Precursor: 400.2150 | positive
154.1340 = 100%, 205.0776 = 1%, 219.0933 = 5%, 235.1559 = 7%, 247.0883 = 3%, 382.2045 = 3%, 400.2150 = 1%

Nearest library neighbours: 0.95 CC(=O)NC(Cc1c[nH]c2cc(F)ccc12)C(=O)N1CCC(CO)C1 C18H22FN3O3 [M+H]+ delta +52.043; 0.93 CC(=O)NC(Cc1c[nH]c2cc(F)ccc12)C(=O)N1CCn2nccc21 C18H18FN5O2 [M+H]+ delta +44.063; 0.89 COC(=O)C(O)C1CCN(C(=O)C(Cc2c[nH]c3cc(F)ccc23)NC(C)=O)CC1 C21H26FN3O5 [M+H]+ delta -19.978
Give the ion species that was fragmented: [M+H]+
Monoisotopic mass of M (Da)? 399.2071
Which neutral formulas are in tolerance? C22H30N3O2P (+0.4 ppm), C13H28ClF2N9O (+1.0 ppm), C21H26FN5O2 (+1.7 ppm), C17H31F2NO7 (+2.2 ppm), C16H26F5N5O (+4.9 ppm); 30 CHNOPSFCl formulas within 5 ppm
Formula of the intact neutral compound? C21H26FN5O2
Major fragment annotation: 247.0883 C13H12FN2O2+, 235.1559 C12H19N4O+, 219.0933 C12H12FN2O+, 154.1340 C8H16N3+
Structure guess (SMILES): CC(=O)NC(Cc1c[nH]c2cc(F)ccc12)C(=O)Nc1cc(CC(C)(C)C)[nH]n1
Which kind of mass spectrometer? Orbitrap ID-X
Which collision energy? NCE 20
